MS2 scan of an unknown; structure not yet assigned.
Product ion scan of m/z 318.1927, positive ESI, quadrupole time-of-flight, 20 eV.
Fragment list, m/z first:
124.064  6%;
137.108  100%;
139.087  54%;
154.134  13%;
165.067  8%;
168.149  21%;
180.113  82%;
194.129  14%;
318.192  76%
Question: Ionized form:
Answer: [M+H]+
Question: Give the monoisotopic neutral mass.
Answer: 317.1852
Question: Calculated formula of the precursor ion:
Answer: C16H24N5O2+
Question: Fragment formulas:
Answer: 180.113 C9H14N3O+; 165.067 C8H9N2O2+; 154.134 C8H16N3+; 139.087 C7H11N2O+; 137.108 C8H13N2+
Question: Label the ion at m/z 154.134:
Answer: C8H16N3+
Question: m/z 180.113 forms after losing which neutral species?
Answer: C7H10N2O
Question: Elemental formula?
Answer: C16H23N5O2
Question: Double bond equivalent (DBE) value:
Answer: 8
Question: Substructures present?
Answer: methoxy; urea; pyridine; pyrazole
Question: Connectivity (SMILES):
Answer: O(C)c1ncc(C)cc1NC(=O)NCCc1c(C)nn(C)c1C
